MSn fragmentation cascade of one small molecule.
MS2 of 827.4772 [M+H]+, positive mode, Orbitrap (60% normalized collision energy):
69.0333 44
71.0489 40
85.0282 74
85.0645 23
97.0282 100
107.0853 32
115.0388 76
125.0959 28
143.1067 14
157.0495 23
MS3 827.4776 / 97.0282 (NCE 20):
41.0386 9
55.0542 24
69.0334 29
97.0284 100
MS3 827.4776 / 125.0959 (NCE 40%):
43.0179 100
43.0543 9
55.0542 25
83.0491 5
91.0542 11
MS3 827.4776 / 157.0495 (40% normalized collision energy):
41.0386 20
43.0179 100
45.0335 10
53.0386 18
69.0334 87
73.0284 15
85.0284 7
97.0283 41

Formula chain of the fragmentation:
C43H71O15+, minus C38H66O13 gives C5H5O2+
C43H71O15+, minus C35H58O14 gives C8H13O+
C43H71O15+, minus C36H62O11 gives C7H9O4+
Which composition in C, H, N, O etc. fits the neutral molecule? C43H70O15
What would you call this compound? Astragaloside II
Inferred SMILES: C1(OC2CCC34CC35CCC3(C)C(C6(C)CCC(C(C)(C)O)O6)C(O)CC3(C)C5CC(OC3OC(CO)C(O)C(O)C3O)C4C2(C)C)OCC(O)C(O)C1OC(C)=O
Occurrence, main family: Fabaceae
